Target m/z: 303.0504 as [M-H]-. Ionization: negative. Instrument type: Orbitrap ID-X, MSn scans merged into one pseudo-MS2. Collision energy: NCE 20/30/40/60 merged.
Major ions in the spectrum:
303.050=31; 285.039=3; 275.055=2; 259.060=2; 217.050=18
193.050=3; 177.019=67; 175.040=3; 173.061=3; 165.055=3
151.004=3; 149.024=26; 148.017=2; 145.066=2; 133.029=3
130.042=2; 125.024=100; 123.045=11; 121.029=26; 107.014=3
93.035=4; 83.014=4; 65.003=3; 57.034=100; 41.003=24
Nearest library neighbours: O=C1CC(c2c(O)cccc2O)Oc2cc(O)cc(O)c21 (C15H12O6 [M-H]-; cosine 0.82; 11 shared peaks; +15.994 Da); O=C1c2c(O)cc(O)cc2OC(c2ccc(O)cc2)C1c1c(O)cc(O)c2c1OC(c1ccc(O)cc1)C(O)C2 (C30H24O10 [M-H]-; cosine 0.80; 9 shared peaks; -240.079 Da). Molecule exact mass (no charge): 304.0583. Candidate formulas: C7H15F2N4O3PS (+2.0 ppm), C15H12O7 (-2.1 ppm), C16H13FO3S (+2.4 ppm), C8H17FN2O5S2 (+4.6 ppm); 32 CHNOPSFCl formulas within 5 ppm. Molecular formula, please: C15H12O7. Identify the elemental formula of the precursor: C15H11O7-. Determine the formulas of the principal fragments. 217.050 C12H9O4-; 177.019 C9H5O4-; 149.024 C8H5O3-; 125.024 C6H5O3-; 123.045 C7H7O2-; 121.029 C7H5O2-; 93.035 C6H5O-; 41.003 C2HO-. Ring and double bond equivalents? 10. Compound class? Flavonoids / Flavans. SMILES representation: O=C1c2c(O)cc(O)cc2OC(c2c(O)cccc2O)C1O. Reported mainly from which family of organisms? Lamiaceae.
